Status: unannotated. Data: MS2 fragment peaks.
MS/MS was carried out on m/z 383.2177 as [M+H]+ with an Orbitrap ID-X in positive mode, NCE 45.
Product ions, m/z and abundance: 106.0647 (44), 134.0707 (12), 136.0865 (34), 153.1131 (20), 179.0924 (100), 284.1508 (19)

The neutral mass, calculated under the [M+H]+ assumption, is 383.2177 - 1.0073 = 382.2104 Da.
Taking C20H26N6O2 from the 29 candidates at 5 ppm (-3.4 ppm error, RDBE 11).
Product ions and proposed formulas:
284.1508 C15H18N5O+, loss of C5H9NO
179.0924 C8H11N4O+, loss of C12H16N2O
153.1131 C7H13N4+, loss of C13H14N2O2
136.0865 C7H10N3+, loss of C13H17N3O2
134.0707 C7H8N3+, loss of C13H19N3O2
106.0647 C7H8N+, loss of C13H19N5O2
These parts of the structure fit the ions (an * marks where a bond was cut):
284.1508 *Cc1cccc(NC(=O)NC2CCc3nnc(C)n3C2)c1
179.0924 *C(=O)NC1CCc2nnc(C)n2C1
153.1131 *NC1CCc2nnc(C)n2C1
136.0865 *C1CCc2nnc(C)n2C1
Candidate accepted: Cc1nnc2n1CC(NC(=O)Nc1cccc(CN3CCCCC3=O)c1)CC2, C20H26N6O2.
